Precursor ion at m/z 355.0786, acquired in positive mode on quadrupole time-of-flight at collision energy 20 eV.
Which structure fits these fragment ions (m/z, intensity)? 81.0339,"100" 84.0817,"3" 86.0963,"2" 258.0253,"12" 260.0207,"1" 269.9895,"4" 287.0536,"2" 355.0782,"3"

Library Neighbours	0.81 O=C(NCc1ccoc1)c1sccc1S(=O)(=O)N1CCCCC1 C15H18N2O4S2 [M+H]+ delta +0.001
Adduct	[M+H]+
Neutral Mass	354.0708
Formula	C15H18N2O4S2
Fragments	269.9895 C10H8NO4S2+; 258.0253 C10H12NO3S2+; 81.0339 C5H5O+
Name	N-[(furan-2-yl)methyl]-3-(piperidine-1-sulfonyl)thiophene-2-carboxamide
Smiles	O=C(NCc1ccco1)c1sccc1S(=O)(=O)N1CCCCC1
